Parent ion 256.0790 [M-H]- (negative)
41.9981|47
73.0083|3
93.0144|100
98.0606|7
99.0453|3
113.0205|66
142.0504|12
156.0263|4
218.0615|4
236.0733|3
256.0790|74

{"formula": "C12H13F2NO3", "precursor_ion": "C12H12F2NO3-", "fragments": "142.0504 C6H8NO3-, 113.0205 C6H3F2-, 98.0606 C5H8NO-, 93.0144 C6H2F-, 41.9981 CNO-", "diagnostic_ions": "41.9981 = cyanate", "smiles": "C(CCNC(=O)c1cc(F)ccc1F)CC(=O)O", "instrument": "Orbitrap ID-X", "collision_energy": "stepped or merged NCE 20/30/60"}
